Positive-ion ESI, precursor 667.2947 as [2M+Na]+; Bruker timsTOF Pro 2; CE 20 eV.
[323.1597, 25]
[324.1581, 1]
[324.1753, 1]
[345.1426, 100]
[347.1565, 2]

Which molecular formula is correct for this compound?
C16H22N2O5
